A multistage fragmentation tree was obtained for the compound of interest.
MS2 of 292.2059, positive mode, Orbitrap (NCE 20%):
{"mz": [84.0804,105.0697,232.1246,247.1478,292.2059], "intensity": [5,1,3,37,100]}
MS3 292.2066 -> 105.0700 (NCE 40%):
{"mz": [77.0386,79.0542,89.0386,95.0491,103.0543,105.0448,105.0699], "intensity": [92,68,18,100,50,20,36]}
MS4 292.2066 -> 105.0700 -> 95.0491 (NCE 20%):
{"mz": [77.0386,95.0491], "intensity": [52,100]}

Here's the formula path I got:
C21H26N+ -(C13H17N)-> C8H9+
- Adduct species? [M+H]+
- Formula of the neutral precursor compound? C21H25N
- Common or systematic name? Melitracen
- SMILES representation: CN(C)CCC=C1c2ccccc2C(C)(C)c2ccccc21
